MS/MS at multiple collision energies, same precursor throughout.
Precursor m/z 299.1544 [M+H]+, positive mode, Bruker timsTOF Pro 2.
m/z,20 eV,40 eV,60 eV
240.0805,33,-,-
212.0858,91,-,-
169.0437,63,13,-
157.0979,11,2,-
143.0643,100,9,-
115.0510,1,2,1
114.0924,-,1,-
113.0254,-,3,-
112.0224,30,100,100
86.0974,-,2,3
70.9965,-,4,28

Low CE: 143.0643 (C6H11N2S+) most intense. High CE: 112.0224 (C5H6NS+) most intense.
{"fragments": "240.0805 C10H14N3O2S+, 212.0858 C9H14N3OS+, 169.0437 C7H9N2OS+, 157.0979 C7H13N2O2+, 143.0643 C6H11N2S+, 112.0224 C5H6NS+", "formula": "C13H22N4O2S", "smiles": "CCCNC(=O)C(C)NC(=O)N(C)Cc1csc(C)n1", "name": "2-({methyl[(2-methyl-1,3-thiazol-4-yl)methyl]carbamoyl}amino)-N-propylpropanamide"}
